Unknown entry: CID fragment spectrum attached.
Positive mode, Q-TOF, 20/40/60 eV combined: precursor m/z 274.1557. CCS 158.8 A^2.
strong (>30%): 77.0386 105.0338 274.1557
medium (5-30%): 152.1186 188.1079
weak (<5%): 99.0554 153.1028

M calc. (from [M+H]+): 274.1557 - 1.0073 = 273.1484 Da
formula_candidates=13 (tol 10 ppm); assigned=C15H19N3O2; error=+2.6 ppm; rdbe=8
Diagnostic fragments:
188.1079 C12H14NO+, loss of C3H6N2O
152.1186 C8H14N3+, loss of C7H6O2
105.0338 C7H5O+, loss of C8H15N3O; benzoyl
77.0386 C6H5+, loss of C9H15N3O2; phenyl
The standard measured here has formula C15H19N3O2 and structure N1(C2CCCN(C(=O)c3ccccc3)C2)CCNC1=O.
